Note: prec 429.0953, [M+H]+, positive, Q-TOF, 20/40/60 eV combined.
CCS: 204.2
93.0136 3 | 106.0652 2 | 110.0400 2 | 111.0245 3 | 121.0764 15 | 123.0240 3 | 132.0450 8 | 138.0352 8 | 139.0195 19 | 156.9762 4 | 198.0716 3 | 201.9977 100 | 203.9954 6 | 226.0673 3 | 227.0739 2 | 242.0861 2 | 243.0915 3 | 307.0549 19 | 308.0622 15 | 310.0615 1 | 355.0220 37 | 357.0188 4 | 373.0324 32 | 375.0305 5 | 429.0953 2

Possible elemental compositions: C22H8N10O (-0.5 ppm), C18H21FN2O5S2 (+1.0 ppm), C16H23Cl2FN2O6 (-8.6 ppm), C16H16Cl2F2N8 (+8.7 ppm), C21H15F3N4OS (-9.0 ppm); 307 CHNOPSFCl formulas within 10 ppm
Anyone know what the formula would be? C18H21FN2O5S2
So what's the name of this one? 3-fluoro-N-{3-[(2-methylpropane-2-sulfonyl)methyl]phenyl}-4-sulfamoylbenzamide
Structure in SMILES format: CC(C)(C)S(=O)(=O)Cc1cccc(NC(=O)c2ccc(S(N)(=O)=O)c(F)c2)c1
